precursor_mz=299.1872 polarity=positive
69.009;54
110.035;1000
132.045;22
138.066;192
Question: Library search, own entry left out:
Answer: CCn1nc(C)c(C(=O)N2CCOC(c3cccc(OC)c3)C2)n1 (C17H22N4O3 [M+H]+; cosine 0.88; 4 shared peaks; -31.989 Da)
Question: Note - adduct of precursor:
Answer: [M+H]+
Question: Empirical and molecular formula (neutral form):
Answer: C17H22N4O
Question: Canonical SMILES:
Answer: C(C)n1nc(C)c(C(=O)N2CCCCCc3ccccc32)n1
Question: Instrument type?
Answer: Bruker timsTOF Pro 2
Question: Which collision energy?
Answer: 60 eV
Question: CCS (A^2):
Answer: 168.5
